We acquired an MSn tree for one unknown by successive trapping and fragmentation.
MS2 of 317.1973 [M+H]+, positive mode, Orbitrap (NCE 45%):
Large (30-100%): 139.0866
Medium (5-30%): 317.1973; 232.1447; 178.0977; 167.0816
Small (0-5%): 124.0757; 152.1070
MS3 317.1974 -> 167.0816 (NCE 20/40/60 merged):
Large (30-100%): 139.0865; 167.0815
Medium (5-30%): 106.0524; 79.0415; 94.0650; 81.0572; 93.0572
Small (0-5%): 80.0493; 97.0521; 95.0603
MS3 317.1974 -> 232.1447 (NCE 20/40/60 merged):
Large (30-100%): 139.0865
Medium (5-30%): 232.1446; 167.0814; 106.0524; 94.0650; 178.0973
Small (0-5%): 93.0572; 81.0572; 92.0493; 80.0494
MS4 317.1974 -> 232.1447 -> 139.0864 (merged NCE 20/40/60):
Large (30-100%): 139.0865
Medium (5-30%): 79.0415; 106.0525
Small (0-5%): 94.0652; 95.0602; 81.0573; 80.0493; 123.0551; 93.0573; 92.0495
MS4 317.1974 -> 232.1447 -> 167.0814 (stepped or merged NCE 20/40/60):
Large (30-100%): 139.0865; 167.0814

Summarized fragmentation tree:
C17H25N4O2+ -(C9H14N2)-> C8H11N2O2+
C17H25N4O2+ -(C4H7NO)-> C13H18N3O+ -(C6H7N)-> C7H11N2O+
What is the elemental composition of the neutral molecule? C17H24N4O2. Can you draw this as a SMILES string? CN(C)c1ccnc(C(=O)N2CCC(N3CCCC3=O)CC2)c1.
